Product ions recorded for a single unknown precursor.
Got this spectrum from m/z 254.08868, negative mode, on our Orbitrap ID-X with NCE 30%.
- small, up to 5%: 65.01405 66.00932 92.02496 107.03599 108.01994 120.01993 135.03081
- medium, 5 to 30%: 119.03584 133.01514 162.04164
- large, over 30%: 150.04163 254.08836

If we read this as [M-H]-, the neutral should be 254.08868 + 1.0073 = 255.0960 Da.
My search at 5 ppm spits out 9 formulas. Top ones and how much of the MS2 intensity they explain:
C10H14FN5S +2.2 ppm, 10%
C7H15F2N5OS -2.3 ppm, 3%
C9H13N5O4 -3.1 ppm, 100%
m/z 150.04163 is explained by C9H13N5O4 as C5H4N5O-; no subformula of C10H14FN5S matches it.
Fragment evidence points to C9H13N5O4; deviation -3.1 ppm, 6 rings plus double bonds.
Breaking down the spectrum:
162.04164 C6H4N5O-, loss of C3H8O3
150.04163 C5H4N5O-, loss of C4H8O3
133.01514 C5HN4O-, loss of C4H11NO3
120.01993 C5H2N3O-, loss of C4H10N2O3
119.03584 C5H3N4-, loss of C4H9NO4
Q: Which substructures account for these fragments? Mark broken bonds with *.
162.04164 *Cn1cnc2c(=O)nc(N)[nH]c21
150.04163 *n1cnc2c(=O)nc(N)[nH]c21
133.01514 *c1nc(=O)c2ncn(*)c2[nH]1
Biosynthetic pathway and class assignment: Alkaloids; Pseudoalkaloids
Organisms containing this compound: Homo sapiens, Acremonium persicinum
Solution: Ganciclovir (C9H13N5O4), SMILES Nc1nc(=O)c2ncn(COC(CO)CO)c2[nH]1.
